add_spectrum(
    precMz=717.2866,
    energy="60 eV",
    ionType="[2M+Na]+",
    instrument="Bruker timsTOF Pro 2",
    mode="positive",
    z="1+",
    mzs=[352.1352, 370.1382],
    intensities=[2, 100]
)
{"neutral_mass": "347.1481", "formula": "C17H21N3O5", "fragments": "370.1382 C17H21N3NaO5+"}
